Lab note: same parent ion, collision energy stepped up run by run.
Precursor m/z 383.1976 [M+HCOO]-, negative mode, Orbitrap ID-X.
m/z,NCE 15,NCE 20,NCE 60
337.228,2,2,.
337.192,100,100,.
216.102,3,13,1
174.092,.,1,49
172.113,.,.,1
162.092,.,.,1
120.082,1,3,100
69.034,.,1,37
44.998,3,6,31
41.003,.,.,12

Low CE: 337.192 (C21H25N2O2-) most intense. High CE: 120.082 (C8H10N-) most intense.
Assign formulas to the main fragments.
337.192 C21H25N2O2-, 216.102 C13H14NO2-, 174.092 C11H12NO-, 120.082 C8H10N-, 69.034 C4H5O-, 41.003 C2HO-
Provide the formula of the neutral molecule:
C21H26N2O2
Putative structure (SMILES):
Cc1ccc(NC(=O)CCCC(=O)Nc2ccc(C)c(C)c2)cc1C
